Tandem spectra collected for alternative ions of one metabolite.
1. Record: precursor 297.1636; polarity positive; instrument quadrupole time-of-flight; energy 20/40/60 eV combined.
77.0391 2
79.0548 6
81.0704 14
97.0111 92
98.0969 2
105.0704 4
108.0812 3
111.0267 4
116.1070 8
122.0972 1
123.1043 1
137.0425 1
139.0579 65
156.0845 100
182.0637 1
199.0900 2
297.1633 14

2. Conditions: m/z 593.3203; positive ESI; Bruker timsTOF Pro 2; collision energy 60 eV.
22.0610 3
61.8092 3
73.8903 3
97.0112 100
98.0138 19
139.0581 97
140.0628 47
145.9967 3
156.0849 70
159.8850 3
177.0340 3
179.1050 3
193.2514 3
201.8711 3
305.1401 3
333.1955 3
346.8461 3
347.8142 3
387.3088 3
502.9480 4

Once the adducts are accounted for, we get 296.1563 from 297.1636 as [M+H]+; 296.1565 from 593.3203 as [2M+H]+.
{"formula": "C15H24N2O2S", "fragments": "from the [M+H]+ precursor, 156.0845 C8H14NS+; 139.0579 C8H11S+; 116.1070 C6H14NO+; 97.0111 C5H5S+; 81.0704 C6H9+", "smiles": "CC(CNC(=O)NC1CCC(O)CC1)Cc1cccs1"}
